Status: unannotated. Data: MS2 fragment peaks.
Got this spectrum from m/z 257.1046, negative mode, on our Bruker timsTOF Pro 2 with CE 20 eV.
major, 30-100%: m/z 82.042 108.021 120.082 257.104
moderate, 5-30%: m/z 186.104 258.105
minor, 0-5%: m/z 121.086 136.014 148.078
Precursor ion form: [M-H]-
Calculated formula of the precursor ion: C13H13N4O2-
For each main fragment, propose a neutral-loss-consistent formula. 120.082 C8H10N-, 108.021 C4H2N3O-, 82.042 C3H4N3-
Precursor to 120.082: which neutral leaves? C5H3N3O2
Predicted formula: C13H14N4O2
What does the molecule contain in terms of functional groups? amide, benzene ring, pyrazole
Compound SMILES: CCc1ccc(NC(=O)C(=O)Nc2cc[nH]n2)cc1
